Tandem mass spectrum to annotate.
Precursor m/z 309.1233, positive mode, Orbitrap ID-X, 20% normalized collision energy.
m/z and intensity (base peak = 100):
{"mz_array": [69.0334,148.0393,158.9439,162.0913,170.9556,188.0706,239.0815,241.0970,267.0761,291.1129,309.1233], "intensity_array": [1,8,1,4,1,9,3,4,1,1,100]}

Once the [M+H]+ adduct is accounted for, M = 309.1233 - 1.0073 = 308.1160 Da.
Even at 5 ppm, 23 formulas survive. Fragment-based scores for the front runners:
C18H16N2O3 -0.2 ppm, 93%
C8H14F2N8O3 +1.1 ppm, 70%
C12H17N6O2P +3.1 ppm, 87%
C11H13FN8O2 +4.8 ppm, 87%
Highest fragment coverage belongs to C18H16N2O3, which deviates by -0.2 ppm and has RDBE 12.
Subformula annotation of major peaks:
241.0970 C14H13N2O2+, loss of C4H4O
239.0815 C14H11N2O2+, loss of C4H6O
188.0706 C11H10NO2+, loss of C7H7NO
162.0913 C10H12NO+, loss of C8H5NO2
148.0393 C8H6NO2+, loss of C10H11NO
Spectrum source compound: Cc1ccc2c(c1)NC(=O)c1cc(NC(=O)C3CC3)ccc1O2, C18H16N2O3.
